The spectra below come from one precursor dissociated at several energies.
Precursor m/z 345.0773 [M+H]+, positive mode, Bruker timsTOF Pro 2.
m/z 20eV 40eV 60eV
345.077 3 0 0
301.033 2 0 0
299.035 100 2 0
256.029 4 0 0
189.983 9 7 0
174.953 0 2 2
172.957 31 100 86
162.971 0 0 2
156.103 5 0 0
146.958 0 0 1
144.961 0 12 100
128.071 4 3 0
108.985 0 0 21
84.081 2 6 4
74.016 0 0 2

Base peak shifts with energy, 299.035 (C13H13Cl2N2O2+) first, then 144.961 (C6H3Cl2+) at the top of the ramp.
FORMULA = C15H18Cl2N2O3
SMILES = CCOC(=O)N1CCC(NC(=O)c2ccc(Cl)c(Cl)c2)CC1
